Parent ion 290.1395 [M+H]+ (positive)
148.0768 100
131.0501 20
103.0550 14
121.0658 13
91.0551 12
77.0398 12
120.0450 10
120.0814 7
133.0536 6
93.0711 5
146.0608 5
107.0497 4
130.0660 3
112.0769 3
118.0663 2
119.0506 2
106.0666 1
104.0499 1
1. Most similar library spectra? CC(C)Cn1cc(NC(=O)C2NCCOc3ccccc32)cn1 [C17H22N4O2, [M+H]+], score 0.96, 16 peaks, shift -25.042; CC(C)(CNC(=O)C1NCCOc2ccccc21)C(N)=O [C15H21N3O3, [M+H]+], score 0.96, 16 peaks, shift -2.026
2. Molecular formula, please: C16H19NO4
3. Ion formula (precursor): C16H20NO4+
4. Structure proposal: O=C(O)C1c2ccccc2OCCN1C(=O)CC1CCC1
5. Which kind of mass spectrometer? Bruker timsTOF Pro 2
6. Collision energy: 60 eV
7. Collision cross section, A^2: 165.6
